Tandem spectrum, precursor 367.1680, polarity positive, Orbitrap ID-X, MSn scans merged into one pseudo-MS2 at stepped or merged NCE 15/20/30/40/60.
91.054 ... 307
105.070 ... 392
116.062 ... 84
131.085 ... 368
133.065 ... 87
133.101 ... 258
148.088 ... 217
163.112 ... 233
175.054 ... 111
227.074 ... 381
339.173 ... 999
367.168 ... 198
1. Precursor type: [M+H]+
2. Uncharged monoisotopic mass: 366.1613
3. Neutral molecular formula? C18H26N2O4S
4. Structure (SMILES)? COc1cc(C)c(S(=O)(=O)N2CCN(C3CC3)C(=O)C2)cc1C(C)C
